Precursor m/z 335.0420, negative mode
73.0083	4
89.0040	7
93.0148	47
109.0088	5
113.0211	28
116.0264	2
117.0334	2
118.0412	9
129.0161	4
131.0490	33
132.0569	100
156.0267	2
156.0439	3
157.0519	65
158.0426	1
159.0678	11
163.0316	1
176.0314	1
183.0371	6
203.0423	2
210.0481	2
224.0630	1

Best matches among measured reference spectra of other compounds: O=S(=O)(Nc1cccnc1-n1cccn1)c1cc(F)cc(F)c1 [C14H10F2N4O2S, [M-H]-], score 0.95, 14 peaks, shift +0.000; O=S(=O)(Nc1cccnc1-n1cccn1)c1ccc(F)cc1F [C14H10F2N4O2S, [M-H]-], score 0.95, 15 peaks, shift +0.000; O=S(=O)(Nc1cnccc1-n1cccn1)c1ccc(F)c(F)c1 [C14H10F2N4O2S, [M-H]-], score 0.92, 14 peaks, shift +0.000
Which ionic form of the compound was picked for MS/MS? [M-H]-
Monoisotopic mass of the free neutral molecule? 336.0493
Neutral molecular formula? C14H10F2N4O2S
Ring/double-bond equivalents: 11
Top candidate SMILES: O=S(=O)(Nc1cccnc1-n1cccn1)c1cc(F)ccc1F
Name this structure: 2,5-difluoro-N-[2-(1H-pyrazol-1-yl)pyridin-3-yl]benzene-1-sulfonamide
Instrument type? Bruker timsTOF Pro 2
Collision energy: 60 eV
CCS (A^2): 166.5
